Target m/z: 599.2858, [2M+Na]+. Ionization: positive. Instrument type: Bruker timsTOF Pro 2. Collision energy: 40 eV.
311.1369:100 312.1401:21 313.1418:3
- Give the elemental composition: C16H20N2O3
- What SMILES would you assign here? NC(=O)C1CN(C(=O)C2(c3ccccc3)CCC2)CCO1
